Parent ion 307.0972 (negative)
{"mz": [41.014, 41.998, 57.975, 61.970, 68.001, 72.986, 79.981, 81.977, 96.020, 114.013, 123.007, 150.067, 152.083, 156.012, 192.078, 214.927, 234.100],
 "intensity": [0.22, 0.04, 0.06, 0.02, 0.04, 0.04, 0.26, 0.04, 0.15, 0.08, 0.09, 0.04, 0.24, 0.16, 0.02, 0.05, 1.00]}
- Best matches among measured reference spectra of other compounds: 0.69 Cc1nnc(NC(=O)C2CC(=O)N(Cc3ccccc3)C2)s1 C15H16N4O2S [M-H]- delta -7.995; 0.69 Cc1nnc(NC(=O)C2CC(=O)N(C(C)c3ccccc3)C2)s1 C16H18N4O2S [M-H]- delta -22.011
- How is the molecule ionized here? [M-H]-
- Exact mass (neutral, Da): 308.1055
- What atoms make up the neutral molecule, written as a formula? C12H16N6O2S
- Major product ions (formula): 152.083 C7H10N3O-; 123.007 C4HN3O2-; 114.013 C3H4N3S-; 96.020 C3H2N3O-; 41.998 CNO-
- Class-specific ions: 41.998 = cyanate
- Structure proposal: Cc1nnc(NC(=O)Cn2nc3n(c2=O)CCCCC3)s1
- Instrument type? Orbitrap ID-X
- Collision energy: 60% (normalized)
